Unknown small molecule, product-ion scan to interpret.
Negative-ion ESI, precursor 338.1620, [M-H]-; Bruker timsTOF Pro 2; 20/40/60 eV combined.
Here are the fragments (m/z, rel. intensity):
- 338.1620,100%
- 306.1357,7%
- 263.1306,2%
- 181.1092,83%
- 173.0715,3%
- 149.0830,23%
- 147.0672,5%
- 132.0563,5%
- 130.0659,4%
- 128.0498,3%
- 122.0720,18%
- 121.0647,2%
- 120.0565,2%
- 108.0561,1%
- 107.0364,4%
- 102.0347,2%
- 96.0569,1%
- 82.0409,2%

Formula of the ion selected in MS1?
C18H20N5O2-
Annotate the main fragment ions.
181.1092 C8H13N4O-, 149.0830 C7H9N4-, 122.0720 C6H8N3-
Single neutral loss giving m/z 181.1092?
C10H7NO
What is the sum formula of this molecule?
C18H21N5O2
Which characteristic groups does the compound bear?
amide, methoxy, nitrile, benzene ring, pyrrolidine
Tentative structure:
COC1CC(c2nc(C)n[nH]2)N(C(=O)CCc2ccc(C#N)cc2)C1
